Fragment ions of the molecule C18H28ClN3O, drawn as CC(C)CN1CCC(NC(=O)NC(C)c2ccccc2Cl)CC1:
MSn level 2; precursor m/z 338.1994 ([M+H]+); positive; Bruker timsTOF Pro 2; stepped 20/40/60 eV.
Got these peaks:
MZ	norm. int.	Ion
84.0819	83	C5H10N+
98.0974	22	C6H12N+
103.0553	60	C8H7+
127.0877	25	C6H11N2O+
139.0317	75	C8H8Cl+
140.1442	438	C9H18N+
157.1706	99	C9H21N2+
183.1503	234	C10H19N2O+
338.2000	1000	C18H29ClN3O+
